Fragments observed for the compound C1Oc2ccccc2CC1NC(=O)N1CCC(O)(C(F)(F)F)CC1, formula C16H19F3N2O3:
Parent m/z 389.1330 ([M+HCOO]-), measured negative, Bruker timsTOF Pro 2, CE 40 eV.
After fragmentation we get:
Mass:
68.9949,98.0609,107.0499,148.0757,174.0559,191.0824,203.0824,273.1224
Relative intensity:
24,63,38,265,79,714,999,174
Ion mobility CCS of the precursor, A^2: 193.5
